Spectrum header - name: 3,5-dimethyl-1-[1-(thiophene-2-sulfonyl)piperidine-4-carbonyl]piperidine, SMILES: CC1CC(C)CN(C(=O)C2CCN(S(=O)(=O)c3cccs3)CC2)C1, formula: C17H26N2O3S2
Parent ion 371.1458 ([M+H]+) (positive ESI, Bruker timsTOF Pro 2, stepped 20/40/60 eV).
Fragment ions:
mz_values: [82.065,82.995,97.101,98.060,98.990,112.112,114.128,146.958,148.954,166.069,166.123,168.139,175.984,177.980,230.031,232.028,258.026,260.023,287.142,371.146]
intensity_values: [0.17,0.04,0.03,0.03,0.12,0.11,0.75,0.72,0.07,0.02,0.03,0.19,0.28,0.03,0.28,0.04,0.21,0.03,0.14,1.00]
label: ["C5H8N+","C4H3S+","C7H13+","C5H8NO+",null,"C7H14N+","C7H16N+","C4H3O2S2+",null,null,"C10H16NO+","C10H18NO+","C5H6NO2S2+",null,"C9H12NO2S2+",null,"C10H12NO3S2+",null,"C13H23N2O3S+","C17H27N2O3S2+"]
